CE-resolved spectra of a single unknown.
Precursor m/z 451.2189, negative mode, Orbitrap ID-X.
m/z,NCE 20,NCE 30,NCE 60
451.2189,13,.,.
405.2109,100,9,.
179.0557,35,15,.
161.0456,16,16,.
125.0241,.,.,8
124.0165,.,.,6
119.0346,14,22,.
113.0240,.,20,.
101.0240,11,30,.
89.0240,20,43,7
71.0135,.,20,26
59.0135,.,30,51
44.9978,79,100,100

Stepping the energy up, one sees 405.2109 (C19H33O9-) lose its lead to 44.9978 (CHO2-).
1. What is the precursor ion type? [M+HCOO]-
2. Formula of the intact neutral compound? C19H34O9
3. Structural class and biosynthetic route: Terpenoids / Apocarotenoids
4. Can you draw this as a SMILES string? CC(O)C=CC1(O)C(C)C(OC2OC(CO)C(O)C(O)C2O)C(O)CC1(C)C
